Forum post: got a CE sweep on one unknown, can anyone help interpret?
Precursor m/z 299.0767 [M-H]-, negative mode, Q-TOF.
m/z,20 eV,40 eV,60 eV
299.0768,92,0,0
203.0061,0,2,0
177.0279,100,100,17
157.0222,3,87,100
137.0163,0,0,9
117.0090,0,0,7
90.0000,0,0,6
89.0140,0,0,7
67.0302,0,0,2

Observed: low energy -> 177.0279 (C6H4F3N2O-) base peak; high energy -> 157.0222 (C6H3F2N2O-) base peak.
Which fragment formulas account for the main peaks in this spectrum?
177.0279 C6H4F3N2O-; 157.0222 C6H3F2N2O-
Candidate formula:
C12H11F3N4O2
Assigned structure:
CC(C(=O)Nc1cc(C(F)(F)F)c[nH]c1=O)n1ccnc1
